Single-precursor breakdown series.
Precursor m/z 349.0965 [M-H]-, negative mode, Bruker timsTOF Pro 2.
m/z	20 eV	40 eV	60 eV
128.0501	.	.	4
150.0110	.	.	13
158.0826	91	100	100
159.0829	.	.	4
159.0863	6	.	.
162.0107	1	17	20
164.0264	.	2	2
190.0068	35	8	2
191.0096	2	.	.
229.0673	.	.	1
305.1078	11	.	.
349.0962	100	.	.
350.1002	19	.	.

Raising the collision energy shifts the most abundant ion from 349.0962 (C17H18ClN2O4-) to 158.0826 (C7H12NO3-).
fragments: 305.1078 C16H18ClN2O2-; 190.0068 C10H5ClNO-; 162.0107 C9H5ClN-; 158.0826 C7H12NO3-; 150.0110 C8H5ClN-
formula: C17H19ClN2O4
smiles: O=C(Cc1c[nH]c2ccc(Cl)cc12)NC(C(=O)O)C1CCCOC1
